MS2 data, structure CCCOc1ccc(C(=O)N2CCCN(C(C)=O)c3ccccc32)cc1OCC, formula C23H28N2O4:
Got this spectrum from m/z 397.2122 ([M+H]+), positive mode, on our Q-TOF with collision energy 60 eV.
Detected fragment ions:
{137.024, 100}; {109.029, 34}; {165.055, 25} = C9H9O3+; {81.034, 10} = C5H5O+; {107.014, 2}
Collision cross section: 199.1
